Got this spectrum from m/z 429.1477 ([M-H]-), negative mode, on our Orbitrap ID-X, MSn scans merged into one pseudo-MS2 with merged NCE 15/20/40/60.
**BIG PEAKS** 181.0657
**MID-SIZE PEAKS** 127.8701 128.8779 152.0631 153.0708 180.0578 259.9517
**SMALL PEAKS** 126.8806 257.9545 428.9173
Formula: C22H26N2O5S
Fragments: 181.0657 C13H9O-, 180.0578 C13H8O-, 153.0708 C12H9-, 152.0631 C12H8-
Rdbe: 11
Smiles: COC1(CNC(=O)C2c3ccccc3Oc3ccccc32)CCN(S(C)(=O)=O)CC1
